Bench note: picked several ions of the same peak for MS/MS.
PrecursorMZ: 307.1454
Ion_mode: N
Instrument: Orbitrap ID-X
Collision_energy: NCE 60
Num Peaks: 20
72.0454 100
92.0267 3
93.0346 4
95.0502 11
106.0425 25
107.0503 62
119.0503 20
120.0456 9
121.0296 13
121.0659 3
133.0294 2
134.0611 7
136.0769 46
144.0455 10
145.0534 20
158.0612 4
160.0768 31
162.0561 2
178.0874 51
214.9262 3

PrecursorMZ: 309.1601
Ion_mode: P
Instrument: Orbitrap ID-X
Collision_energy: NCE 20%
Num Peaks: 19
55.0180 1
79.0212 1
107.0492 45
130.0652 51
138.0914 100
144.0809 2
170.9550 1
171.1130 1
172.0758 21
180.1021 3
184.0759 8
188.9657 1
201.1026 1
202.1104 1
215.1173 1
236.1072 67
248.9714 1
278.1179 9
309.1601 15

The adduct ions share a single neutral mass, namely 308.1527 from 307.1454 as [M-H]-; 308.1528 from 309.1601 as [M+H]+.
{"formula": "C19H20N2O2", "fragments": "from the [M+H]+ precursor, 278.1179 C18H16NO2+; 172.0758 C11H10NO+; 138.0914 C8H12NO+; 130.0652 C9H8N+; 107.0492 C7H7O+", "smiles": "CN(Cc1cccc(O)c1)C(=O)CCc1c[nH]c2ccccc12"}
